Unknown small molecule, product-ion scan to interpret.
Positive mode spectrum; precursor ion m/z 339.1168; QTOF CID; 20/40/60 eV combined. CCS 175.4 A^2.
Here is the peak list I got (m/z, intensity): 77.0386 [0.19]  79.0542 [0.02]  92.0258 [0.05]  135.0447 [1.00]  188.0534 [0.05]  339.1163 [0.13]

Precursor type [M+H]+; M(neutral) = 339.1168 - 1.0073 = 338.1095 Da.
Q: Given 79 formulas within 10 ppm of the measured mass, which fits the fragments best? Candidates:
C12H18N8S2 -0.2 ppm, 100%
C13H17F3N2O5 +1.7 ppm, 100%
C19H18N2O2S +1.8 ppm, 100%
C11H14N8O5 +2.4 ppm, 100%
Both C19H18N2O2S and C12H18N8S2 annotate the same product ions, yet the formula is C19H18N2O2S (+1.8 ppm, RDBE 12).
Assign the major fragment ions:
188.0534 C11H10NS+, loss of C8H9NO2
135.0447 C8H7O2+, loss of C11H12N2S; methylenedioxybenzyl or methoxybenzoyl
92.0258 C6H4O+, loss of C13H15N2OS
77.0386 C6H5+, loss of C13H14N2O2S; phenyl
Solution: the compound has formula C19H18N2O2S and SMILES COc1ccccc1C(=O)N1CCCC1c1nc2ccccc2s1.
